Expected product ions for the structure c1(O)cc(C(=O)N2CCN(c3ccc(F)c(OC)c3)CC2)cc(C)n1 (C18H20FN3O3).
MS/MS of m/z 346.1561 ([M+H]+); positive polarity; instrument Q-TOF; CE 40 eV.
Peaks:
strong (>30%): 108.045 136.040
medium (5-30%): 168.083 [C9H11FNO+] 209.109 [C11H14FN2O+] 80.050 303.116 [C16H16FN2O3+] 187.086 [C11H11N2O+]
weak (<5%): 110.062 162.057 180.083 [C10H11FNO+] 179.080 [C9H11N2O2+] 178.069 67.019 137.064 [C8H8FN+] 210.121 161.071 [C9H9N2O+]
CCS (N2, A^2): 189.7
